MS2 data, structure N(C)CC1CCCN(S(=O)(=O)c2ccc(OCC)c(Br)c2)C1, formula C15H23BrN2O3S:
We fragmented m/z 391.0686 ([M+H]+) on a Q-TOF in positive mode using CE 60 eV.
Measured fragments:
major (>30%):
91.055 [C7H7+], 92.062 [C7H8+], 120.057 [C8H8O+], 142.949 [C5H4Br+], 186.939, 198.976 [C8H8BrO+]
moderate (5-30%):
82.065 [C5H8N+], 84.081 [C5H10N+], 92.026, 96.082 [C6H10N+], 105.033, 119.048 [C8H7O+], 154.949 [C6H4Br+], 169.937 [C6H3BrO+], 170.944 [C6H4BrO+], 226.982
CCS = 186.0
